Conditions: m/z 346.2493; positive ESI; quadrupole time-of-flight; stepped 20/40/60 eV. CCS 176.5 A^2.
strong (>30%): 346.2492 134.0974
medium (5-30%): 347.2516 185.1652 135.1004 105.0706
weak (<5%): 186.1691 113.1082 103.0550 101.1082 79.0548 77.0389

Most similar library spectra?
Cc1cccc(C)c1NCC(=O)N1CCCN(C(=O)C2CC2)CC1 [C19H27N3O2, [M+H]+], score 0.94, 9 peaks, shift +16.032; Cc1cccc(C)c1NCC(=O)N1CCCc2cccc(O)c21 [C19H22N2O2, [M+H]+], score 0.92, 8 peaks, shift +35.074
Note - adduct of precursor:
[M+H]+
Q: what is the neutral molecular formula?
C20H31N3O2
Main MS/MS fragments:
185.1652 C10H21N2O+, 134.0974 C9H12N+, 113.1082 C6H13N2+, 105.0706 C8H9+, 103.0550 C8H7+, 101.1082 C5H13N2+, 79.0548 C6H7+, 77.0389 C6H5+
What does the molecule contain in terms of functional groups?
amide, tertiary amine, aniline nitrogen, benzene ring
Elucidated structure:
Cc1cccc(C)c1NCC(=O)N1CCCN(C2CCOCC2)CC1
